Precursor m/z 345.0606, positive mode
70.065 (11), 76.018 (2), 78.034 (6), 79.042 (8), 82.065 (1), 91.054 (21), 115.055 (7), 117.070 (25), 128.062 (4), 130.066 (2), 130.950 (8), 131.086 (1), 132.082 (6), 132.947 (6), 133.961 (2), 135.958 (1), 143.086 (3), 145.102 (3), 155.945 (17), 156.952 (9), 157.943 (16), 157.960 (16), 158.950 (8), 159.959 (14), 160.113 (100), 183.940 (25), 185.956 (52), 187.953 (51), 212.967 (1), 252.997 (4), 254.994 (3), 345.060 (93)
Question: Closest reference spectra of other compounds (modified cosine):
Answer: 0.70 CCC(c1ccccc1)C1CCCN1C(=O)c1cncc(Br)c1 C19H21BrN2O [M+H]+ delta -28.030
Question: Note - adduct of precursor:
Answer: [M+H]+
Question: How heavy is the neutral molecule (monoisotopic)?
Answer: 344.0524
Question: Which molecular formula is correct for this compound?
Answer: C17H17BrN2O
Question: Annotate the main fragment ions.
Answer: 185.956 C6H5BrNO+, 183.940 C6H3BrNO+, 160.113 C11H14N+, 117.070 C9H9+, 91.054 C7H7+
Question: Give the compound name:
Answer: 3-(2-benzylpyrrolidine-1-carbonyl)-5-bromopyridine
Question: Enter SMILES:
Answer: O=C(c1cncc(Br)c1)N1CCCC1Cc1ccccc1
Question: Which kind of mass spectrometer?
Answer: Bruker timsTOF Pro 2
Question: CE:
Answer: stepped 20/40/60 eV
Question: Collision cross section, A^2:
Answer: 169.2
